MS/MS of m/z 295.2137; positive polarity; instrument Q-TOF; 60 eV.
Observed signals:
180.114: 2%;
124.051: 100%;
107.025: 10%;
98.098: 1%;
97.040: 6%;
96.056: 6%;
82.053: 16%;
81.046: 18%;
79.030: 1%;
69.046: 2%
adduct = [M+H]+
precursor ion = C15H27N4O2+
formula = C15H26N4O2
groups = urea, pyrazole
smiles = CCCCn1ncc(NC(=O)N2CCCOC(C)C2)c1C
